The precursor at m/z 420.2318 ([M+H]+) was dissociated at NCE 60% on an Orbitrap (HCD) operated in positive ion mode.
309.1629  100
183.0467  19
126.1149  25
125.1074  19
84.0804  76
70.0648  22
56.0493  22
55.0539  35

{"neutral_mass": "419.2243", "formula": "C22H33N3O3S", "fragments": "309.1629 C16H25N2O2S+, 183.0467 C9H11O2S+, 126.1149 C7H14N2+, 125.1074 C7H13N2+, 84.0804 C5H10N+, 70.0648 C4H8N+, 56.0493 C3H6N+, 55.0539 C4H7+", "rdbe": "8", "groups": "lactam; tertiary amine; sulfonamide; benzene ring", "name": "1-(CYCLOPROPYLMETHYL)-3-[4-(4-PROPYLBENZENESULFONYL)-1,4-DIAZEPAN-1-YL]PYRROLIDIN-2-ONE", "smiles": "CCCc1ccc(S(=O)(=O)N2CCCN(C3CCN(CC4CC4)C3=O)CC2)cc1"}
